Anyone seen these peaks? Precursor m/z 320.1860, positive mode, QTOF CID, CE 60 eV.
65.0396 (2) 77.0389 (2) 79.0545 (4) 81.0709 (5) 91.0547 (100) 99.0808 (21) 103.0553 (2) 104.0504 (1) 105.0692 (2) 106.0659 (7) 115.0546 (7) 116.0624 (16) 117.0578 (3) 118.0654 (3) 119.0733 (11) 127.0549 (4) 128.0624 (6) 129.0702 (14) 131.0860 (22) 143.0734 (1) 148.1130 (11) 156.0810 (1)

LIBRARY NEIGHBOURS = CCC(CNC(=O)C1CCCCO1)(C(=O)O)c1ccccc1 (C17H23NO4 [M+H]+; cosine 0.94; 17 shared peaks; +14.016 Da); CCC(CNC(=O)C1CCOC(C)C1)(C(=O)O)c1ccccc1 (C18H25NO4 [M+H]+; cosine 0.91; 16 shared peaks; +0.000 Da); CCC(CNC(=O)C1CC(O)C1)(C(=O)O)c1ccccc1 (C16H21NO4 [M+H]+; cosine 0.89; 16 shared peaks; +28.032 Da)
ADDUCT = [M+H]+
CANDIDATE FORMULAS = C18H25NO4 (+1.1 ppm), C8H24ClF2N9 (-7.5 ppm), C15H29NO4S (-9.4 ppm), C14H21N7O2 (+9.6 ppm); 20 CHNOPSFCl formulas within 10 ppm
FORMULA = C18H25NO4
PRECURSOR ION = C18H26NO4+
FRAGMENTS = 148.1130 C10H14N+, 131.0860 C10H11+, 129.0702 C10H9+, 119.0733 C8H9N+, 116.0624 C9H8+, 115.0546 C9H7+, 99.0808 C6H11O+, 91.0547 C7H7+
SMILES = CCC(CNC(=O)C1OC(C)CC1C)(C(=O)O)c1ccccc1
NAME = 2-{[(3,5-dimethyloxolan-2-yl)formamido]methyl}-2-phenylbutanoic acid
